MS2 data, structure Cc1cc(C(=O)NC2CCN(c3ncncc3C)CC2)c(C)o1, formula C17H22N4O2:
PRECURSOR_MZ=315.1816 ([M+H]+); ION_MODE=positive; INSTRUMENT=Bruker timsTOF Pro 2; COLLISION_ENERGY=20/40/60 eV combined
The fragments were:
{"mz": [81.034, 95.061, 122.071, 123.044, 176.119, 315.183],
 "rel": [53, 20, 224, 1000, 52, 803]}
